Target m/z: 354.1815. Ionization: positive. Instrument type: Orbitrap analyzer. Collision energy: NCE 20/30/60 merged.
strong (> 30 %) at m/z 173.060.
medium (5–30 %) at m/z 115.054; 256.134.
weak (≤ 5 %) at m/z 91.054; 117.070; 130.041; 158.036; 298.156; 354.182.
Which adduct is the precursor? [M+H]+. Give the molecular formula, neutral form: C20H23N3O3. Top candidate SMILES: CCc1ccc2occ(C(=O)N3CCCCC3c3noc(CC)n3)c2c1.
